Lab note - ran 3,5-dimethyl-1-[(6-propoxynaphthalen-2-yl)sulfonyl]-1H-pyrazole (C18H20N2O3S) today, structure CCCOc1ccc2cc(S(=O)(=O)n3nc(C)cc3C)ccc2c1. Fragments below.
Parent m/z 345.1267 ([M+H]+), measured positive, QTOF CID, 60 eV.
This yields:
mz <- c(89.039, 103.054, 114.047, 115.055, 131.050, 142.042, 143.050, 159.045)
intensity <- c(0.04, 0.05, 0.03, 1.00, 0.38, 0.09, 0.81, 0.06)
assignment <- c(NA, NA, "C9H6+", "C9H7+", NA, "C10H6O+", "C10H7O+", NA)
Collision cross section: 185.1
